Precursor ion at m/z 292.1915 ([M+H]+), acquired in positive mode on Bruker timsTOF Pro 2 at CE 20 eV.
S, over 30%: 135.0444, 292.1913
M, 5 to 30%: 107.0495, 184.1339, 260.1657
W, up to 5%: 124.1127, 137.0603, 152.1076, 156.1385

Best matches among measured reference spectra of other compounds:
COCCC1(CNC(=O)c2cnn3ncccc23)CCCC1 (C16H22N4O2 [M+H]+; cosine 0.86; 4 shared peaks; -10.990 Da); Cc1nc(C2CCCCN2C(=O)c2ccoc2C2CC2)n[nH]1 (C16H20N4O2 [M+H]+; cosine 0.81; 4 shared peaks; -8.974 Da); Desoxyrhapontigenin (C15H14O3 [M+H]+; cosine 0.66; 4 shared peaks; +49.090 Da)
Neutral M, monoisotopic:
291.1834
Formula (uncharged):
C17H25NO3
Inferred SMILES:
COCCC1CCCCN(C(=O)c2ccoc2C2CC2)C1
